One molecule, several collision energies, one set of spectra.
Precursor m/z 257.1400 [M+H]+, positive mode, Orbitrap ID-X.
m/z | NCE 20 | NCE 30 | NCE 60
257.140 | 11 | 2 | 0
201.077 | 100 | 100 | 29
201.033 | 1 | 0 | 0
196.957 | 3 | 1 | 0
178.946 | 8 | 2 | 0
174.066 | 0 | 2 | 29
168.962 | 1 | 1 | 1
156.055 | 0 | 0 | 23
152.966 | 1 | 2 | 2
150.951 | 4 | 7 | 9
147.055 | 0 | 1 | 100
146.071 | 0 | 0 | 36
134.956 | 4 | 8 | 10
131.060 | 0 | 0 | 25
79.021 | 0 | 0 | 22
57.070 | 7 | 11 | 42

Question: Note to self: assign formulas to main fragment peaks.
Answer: 201.077 C10H9N4O+, 57.070 C4H9+
Question: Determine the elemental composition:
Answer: C14H16N4O
Question: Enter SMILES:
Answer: CC(C)(C)n1cc(-c2cccc3[nH]c(=O)[nH]c23)cn1
